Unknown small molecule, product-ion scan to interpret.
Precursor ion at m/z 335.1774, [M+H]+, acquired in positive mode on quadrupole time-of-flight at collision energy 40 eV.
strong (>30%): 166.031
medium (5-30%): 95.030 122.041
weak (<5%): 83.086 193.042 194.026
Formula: C18H23FN2O3. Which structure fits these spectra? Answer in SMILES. C1CCCCC1N(C(=O)Cn1c(=O)oc2ccc(F)cc21)C(C)C.
